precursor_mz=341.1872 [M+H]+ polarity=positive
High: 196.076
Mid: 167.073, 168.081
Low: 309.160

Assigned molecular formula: C20H24N2O3
What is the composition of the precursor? C20H25N2O3+
Compound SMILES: COCC1CC(OC)CN1C(=O)c1cccc(-c2ccccn2)c1C
MS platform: Bruker timsTOF Pro 2
CE: 40 eV
